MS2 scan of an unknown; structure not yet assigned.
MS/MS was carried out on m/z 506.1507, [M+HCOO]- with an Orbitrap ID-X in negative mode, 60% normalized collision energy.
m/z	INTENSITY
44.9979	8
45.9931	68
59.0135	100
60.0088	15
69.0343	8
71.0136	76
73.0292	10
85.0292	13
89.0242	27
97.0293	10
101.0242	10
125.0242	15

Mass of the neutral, [M+HCOO]- basis: 506.1507 - 44.9982 = 461.1525 Da
Of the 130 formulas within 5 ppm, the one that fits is C19H27NO12 (-1.8 ppm, RDBE 7).
Explaining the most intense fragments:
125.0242 C6H5O3-, loss of C14H23NO11
89.0242 C3H5O3-, loss of C17H23NO11
85.0292 C4H5O2-, loss of C16H23NO12
71.0136 C3H3O2-, loss of C17H25NO12
60.0088 CH2NO2-, loss of C19H26O12
59.0135 C2H3O2-, loss of C18H25NO12; acetate or sugar cross-ring ion
45.9931 NO2-, loss of C20H28O12
Classification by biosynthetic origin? Shikimates and Phenylpropanoids; Phenylethanoids (C6-C2)
Reported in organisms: Sagittaria trifolia
The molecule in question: Thalictricoside (C19H27NO12), SMILES O=[N+]([O-])CCc1ccc(OC2OC(COC3OCC(O)C(O)C3O)C(O)C(O)C2O)cc1.
